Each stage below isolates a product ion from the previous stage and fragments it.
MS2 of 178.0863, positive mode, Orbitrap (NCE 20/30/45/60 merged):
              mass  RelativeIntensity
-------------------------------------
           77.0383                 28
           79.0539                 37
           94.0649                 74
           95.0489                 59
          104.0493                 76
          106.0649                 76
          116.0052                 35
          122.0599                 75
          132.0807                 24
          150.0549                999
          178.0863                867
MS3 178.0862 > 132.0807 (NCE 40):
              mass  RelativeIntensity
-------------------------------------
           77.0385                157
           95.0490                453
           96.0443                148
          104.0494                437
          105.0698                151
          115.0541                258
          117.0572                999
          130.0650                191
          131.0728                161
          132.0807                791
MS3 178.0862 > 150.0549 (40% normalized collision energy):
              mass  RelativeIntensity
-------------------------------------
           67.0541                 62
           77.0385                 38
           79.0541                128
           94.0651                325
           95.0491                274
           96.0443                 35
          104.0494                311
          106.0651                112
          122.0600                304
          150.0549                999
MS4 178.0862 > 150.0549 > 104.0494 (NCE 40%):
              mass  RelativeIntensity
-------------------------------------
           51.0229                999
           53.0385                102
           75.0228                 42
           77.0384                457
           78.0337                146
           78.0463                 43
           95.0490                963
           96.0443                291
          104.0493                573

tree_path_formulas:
C10H12NO2+ -(CH2O2)-> C9H10N+
C10H12NO2+ -(C2H4)-> C8H8NO2+ -(CH2O2)-> C7H6N+
adduct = [M+H]+
formula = C10H11NO2
smiles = O=C(O)c1ccc2c(c1)CCCN2
